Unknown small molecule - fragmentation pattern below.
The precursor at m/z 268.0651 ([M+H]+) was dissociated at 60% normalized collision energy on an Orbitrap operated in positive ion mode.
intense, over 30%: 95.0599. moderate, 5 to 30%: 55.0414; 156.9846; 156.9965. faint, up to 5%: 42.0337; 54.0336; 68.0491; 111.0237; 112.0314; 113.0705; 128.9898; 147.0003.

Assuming [M+H]+, what neutral mass results? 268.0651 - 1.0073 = 267.0578 Da.
For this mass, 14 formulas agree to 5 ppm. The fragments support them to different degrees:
C12H11ClFN3O +1.3 ppm, 100%
C11H11FN3O2P +2.0 ppm, 100%
C8H12F2N3O3P -2.3 ppm, 100%
Fragment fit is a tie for C12H11ClFN3O and C11H11FN3O2P. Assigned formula C12H11ClFN3O (+1.3 ppm, RDBE 8).
Assign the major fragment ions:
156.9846 C7H3ClFO+, loss of C5H9N3
95.0599 C5H7N2+, loss of C7H5ClFNO
42.0337 C2H4N+, loss of C10H8ClFN2O
Substructure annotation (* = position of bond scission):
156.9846 *C(=O)c1ccc(F)cc1Cl
95.0599 *Cc1ccn(C)n1
The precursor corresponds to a C12H11ClFN3O species with structure Cn1ccc(CNC(=O)c2ccc(F)cc2Cl)n1.
